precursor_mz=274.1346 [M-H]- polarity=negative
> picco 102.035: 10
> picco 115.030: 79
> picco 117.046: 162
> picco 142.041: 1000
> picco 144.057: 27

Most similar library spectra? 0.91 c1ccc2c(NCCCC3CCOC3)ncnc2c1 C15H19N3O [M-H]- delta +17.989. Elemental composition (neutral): C18H17N3. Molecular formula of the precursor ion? C18H16N3-. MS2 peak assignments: 142.041 C8H4N3-. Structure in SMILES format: c1ccc(C(Nc2ncnc3ccccc23)C2CC2)cc1. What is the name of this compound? N-[cyclopropyl(phenyl)methyl]quinazolin-4-amine. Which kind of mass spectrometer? Bruker timsTOF Pro 2. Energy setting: 60 eV. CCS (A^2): 169.2.
